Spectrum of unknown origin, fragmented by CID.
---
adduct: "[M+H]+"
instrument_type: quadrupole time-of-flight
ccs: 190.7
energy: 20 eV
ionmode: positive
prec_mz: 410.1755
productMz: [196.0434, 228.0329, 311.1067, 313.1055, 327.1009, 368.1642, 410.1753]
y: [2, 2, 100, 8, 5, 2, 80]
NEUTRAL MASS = 409.1671
PRECURSOR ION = C19H28N3O5S+
FRAGMENTS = 327.1009 C14H19N2O5S+, 311.1067 C14H19N2O4S+
FORMULA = C19H27N3O5S
RDBE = 8
GROUPS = amide, methoxy, sulfonamide, benzene ring, piperidine, pyrrolidine
SMILES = COc1ccc(S(=O)(=O)N2CCCCC2C(=O)N2CCCC2)cc1NC(C)=O
